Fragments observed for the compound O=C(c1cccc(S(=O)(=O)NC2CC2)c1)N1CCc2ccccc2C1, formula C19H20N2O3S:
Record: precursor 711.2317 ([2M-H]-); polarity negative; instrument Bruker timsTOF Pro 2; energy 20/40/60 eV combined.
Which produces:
<mz>355.1123 300.0712</mz>
<rel_int>100 12</rel_int>
<annotation>"C19H19N2O3S-" "C16H14NO3S-"</annotation>
Collision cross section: 253.7
